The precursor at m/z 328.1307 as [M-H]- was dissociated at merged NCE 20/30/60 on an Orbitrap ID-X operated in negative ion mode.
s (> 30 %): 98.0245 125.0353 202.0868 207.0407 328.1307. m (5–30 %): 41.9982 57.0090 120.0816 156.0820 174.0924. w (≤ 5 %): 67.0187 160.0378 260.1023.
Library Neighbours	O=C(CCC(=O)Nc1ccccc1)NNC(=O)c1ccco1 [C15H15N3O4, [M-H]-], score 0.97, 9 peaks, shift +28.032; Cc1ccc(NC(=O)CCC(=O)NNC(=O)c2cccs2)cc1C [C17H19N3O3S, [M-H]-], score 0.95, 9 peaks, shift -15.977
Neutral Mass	329.1376
Candidate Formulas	C17H25ClFNS (-0.2 ppm), C17H19N3O4 (+1.3 ppm), C18H15N7 (-2.8 ppm), C16H24ClNO4 (-4.3 ppm); 22 CHNOPSFCl formulas within 5 ppm
Formula	C17H19N3O4
Rdbe	10
Smiles	Cc1ccc(NC(=O)CCC(=O)NNC(=O)c2ccco2)c(C)c1
